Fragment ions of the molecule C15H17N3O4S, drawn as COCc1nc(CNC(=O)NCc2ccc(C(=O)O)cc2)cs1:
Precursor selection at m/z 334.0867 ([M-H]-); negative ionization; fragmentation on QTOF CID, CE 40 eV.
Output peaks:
dominant: 125.0180
intermediate: 81.0461 86.0075 98.0075 106.0671 108.0332 109.0412 127.0331 128.0168 142.0200 157.0440
minor: 83.9916 113.0166 140.0172 141.0128
Collision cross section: 174.2
